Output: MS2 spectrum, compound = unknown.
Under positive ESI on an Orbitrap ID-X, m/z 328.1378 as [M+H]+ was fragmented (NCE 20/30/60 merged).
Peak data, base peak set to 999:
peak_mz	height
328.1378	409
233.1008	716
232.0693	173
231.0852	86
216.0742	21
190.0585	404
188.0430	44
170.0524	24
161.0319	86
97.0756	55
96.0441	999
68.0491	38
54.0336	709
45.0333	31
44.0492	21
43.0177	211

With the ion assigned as [M+H]+, the free molecule has mass 328.1378 - 1.0073 = 327.1305.
Only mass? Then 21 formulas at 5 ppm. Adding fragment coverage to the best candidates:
C14H16F3N5O -0.5 ppm, 100%
C9H22N5O6P -0.8 ppm, 100%
C9H22FN7OS2 -1.8 ppm, 100%
C11H23ClFN5OS +2.9 ppm, 98%
C11H17N7O5 +4.3 ppm, 95%
Both C14H16F3N5O and C9H22N5O6P annotate the same product ions, yet the formula is C14H16F3N5O (-0.5 ppm, RDBE 8).
Can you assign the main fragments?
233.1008 C9H12F3N4+, loss of C5H5NO
190.0585 C7H7F3N3+, loss of C7H10N2O
161.0319 C6H4F3N2+, loss of C8H13N3O
96.0441 C5H6NO+, loss of C9H11F3N4
54.0336 C3H4N+, loss of C11H13F3N4O
Matched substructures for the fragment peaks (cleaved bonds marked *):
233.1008 *N1CCN(c2nccc(C(F)(F)F)n2)CC1
96.0441 *Cc1cnoc1C
Hence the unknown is Cc1oncc1CN1CCN(c2nccc(C(F)(F)F)n2)CC1, corresponding to C14H16F3N5O.
